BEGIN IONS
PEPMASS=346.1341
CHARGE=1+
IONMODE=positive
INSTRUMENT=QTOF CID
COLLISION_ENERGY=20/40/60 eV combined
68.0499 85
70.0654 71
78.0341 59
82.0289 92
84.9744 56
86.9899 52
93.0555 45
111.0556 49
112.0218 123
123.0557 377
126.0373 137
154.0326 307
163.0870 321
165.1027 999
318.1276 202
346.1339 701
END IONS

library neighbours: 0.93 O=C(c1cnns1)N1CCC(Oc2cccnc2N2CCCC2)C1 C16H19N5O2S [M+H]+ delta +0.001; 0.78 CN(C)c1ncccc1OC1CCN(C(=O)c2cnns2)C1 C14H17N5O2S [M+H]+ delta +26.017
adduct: [M+H]+
candidate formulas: C13H20FN5O3S (-0.8 ppm), C11H23NO11 (-0.8 ppm), C16H19N5O2S (+2.5 ppm), C11H19F4N5OS (+6.3 ppm), C8H18ClF2N9O2 (+8.2 ppm); 67 CHNOPSFCl formulas within 10 ppm
formula: C16H19N5O2S
fragments: 165.1027 C9H13N2O+; 163.0870 C9H11N2O+; 123.0557 C6H7N2O+
smiles: O=C(c1csnn1)N1CCC(Oc2cccnc2N2CCCC2)C1
